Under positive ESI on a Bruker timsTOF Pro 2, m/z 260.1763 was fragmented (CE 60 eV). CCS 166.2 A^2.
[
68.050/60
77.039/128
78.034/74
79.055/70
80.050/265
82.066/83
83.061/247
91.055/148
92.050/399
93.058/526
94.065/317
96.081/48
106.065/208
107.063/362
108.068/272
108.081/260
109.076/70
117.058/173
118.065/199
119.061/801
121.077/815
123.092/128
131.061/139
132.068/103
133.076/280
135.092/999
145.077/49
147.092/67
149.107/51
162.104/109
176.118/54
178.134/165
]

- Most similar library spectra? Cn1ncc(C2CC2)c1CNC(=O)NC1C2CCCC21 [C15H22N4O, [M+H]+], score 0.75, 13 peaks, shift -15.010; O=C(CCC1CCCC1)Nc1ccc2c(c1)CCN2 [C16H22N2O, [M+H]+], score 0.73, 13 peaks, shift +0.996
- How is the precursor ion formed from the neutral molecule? [M+H]+
- What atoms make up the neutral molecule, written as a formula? C15H21N3O
- Notes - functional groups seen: amide; pyridine; piperazine
- Proposed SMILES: Cc1ccncc1N1CCN(C(=O)C2CCC2)CC1
